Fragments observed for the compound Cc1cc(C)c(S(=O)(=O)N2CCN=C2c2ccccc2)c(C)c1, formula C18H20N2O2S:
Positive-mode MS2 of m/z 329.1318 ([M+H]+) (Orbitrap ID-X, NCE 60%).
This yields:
85.0645   3%
91.0538   32%
104.0616   3% (C8H8+)
117.0694   10% (C9H9+)
119.0851   100% (C9H11+)
125.0148   10%
145.0756   12% (C9H9N2+)
147.0914   5% (C9H11N2+)
